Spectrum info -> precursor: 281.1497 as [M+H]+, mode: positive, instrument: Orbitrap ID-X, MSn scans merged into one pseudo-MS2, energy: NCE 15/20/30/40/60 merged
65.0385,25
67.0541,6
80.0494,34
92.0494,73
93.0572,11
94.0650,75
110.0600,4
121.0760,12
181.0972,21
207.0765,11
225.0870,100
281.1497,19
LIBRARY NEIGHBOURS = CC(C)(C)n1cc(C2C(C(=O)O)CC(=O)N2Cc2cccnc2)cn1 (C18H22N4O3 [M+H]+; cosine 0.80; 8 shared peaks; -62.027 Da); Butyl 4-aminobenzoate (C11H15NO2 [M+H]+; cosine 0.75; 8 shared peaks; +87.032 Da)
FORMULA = C14H20N2O4
FRAGMENTS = 225.0870 C10H13N2O4+; 207.0765 C10H11N2O3+; 181.0972 C9H13N2O2+; 121.0760 C7H9N2+; 94.0650 C6H8N+; 93.0572 C6H7N+; 92.0494 C6H6N+; 80.0494 C5H6N+
GROUPS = carboxylic acid, carbamate, pyridine
SMILES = CC(C)(C)OC(=O)N(CCC(=O)O)Cc1cccnc1
NAME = 3-{[(tert-butoxy)carbonyl][(pyridin-3-yl)methyl]amino}propanoic acid
